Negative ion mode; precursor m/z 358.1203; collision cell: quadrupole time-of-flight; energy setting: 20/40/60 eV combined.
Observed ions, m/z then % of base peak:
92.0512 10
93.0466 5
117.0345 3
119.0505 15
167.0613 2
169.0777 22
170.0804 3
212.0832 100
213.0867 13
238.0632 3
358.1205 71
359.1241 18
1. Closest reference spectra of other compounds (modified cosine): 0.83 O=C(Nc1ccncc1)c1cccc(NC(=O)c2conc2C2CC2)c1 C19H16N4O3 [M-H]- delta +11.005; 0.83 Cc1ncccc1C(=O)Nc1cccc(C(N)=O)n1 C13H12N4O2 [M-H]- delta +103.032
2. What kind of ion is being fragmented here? [M-H]-
3. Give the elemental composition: C21H17N3O3
4. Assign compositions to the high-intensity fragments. 212.0832 C12H10N3O-, 169.0777 C11H9N2-, 119.0505 C8H7O-, 117.0345 C8H5O-, 93.0466 C5H5N2-, 92.0512 C6H6N-
5. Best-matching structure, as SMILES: O=C(Nc1ccncc1)c1cccc(NC(=O)C2Cc3ccccc3O2)c1
6. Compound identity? N-{3-[(pyridin-4-yl)carbamoyl]phenyl}-2,3-dihydro-1-benzofuran-2-carboxamide
